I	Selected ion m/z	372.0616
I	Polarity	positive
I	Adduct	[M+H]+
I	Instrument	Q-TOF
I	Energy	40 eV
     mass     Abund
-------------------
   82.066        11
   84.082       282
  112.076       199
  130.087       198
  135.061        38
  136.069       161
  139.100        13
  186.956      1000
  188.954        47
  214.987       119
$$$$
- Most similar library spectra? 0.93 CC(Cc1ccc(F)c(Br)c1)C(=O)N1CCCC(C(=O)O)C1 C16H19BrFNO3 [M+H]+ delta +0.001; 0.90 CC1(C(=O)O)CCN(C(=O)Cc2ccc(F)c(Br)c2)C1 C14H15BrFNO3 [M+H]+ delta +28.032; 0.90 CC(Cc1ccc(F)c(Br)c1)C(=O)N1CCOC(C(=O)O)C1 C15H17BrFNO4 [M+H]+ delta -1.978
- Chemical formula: C16H19BrFNO3
- Major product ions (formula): 214.987 C9H9BrF+; 186.956 C7H5BrF+; 136.069 C9H9F+; 135.061 C9H8F+; 130.087 C6H12NO2+; 112.076 C6H10NO+; 84.082 C5H10N+
- Double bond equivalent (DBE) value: 7
- Identify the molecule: 1-[3-(3-bromo-4-fluorophenyl)-2-methylpropanoyl]-3-methylpyrrolidine-3-carboxylic acid
- Molecular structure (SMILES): CC(Cc1ccc(F)c(Br)c1)C(=O)N1CCC(C)(C(=O)O)C1
